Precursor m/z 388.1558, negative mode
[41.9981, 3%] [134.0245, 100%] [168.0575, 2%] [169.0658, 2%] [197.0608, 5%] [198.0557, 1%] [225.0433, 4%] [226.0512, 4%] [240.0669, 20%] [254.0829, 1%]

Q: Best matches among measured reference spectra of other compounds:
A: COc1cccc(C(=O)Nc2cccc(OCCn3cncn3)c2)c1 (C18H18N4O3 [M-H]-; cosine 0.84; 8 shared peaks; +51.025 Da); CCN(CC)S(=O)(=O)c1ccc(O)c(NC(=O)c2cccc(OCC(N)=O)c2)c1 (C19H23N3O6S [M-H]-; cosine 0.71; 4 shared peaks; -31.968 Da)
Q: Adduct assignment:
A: [M-H]-
Q: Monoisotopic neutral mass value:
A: 389.1627
Q: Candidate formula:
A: C24H23NO4
Q: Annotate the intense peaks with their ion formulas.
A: 240.0669 C14H10NO3-; 197.0608 C13H9O2-; 134.0245 C7H4NO2-
Q: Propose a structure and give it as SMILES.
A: CCC(Oc1cccc(NC(=O)c2cccc(OC)c2)c1)C(=O)c1ccccc1
Q: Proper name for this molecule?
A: N-[3-(1-benzoylpropoxy)phenyl]-3-methoxybenzamide
Q: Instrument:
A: Orbitrap ID-X
Q: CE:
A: NCE 60%
